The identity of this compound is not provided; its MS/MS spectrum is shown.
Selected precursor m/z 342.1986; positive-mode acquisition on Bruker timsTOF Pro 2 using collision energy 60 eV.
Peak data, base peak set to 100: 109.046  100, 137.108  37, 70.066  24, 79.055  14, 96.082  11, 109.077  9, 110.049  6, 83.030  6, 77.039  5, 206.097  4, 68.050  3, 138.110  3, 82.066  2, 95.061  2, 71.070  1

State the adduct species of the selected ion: [M+H]+. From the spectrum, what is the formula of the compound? C20H24FN3O. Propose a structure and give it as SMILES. n1(C2CCN(C(=O)Cc3ccc(F)cc3)C2)c(C)nc2c1CCCC2.
